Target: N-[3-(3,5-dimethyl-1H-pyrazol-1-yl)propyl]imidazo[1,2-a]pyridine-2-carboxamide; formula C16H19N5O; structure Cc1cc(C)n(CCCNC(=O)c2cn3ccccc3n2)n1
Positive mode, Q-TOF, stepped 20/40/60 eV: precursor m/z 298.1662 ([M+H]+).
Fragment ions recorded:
-----
90.034 <6> C6H4N+
109.077 <5> C6H9N2+
117.045 <16> C7H5N2+
137.108 <17> C8H13N2+
144.056 <15> C8H6N3+
145.040 <100> C8H5N2O+
163.051 <2>
174.067 <19> C9H8N3O+
202.099 <79> C11H12N3O+
298.167 <47> C16H20N5O+
-----
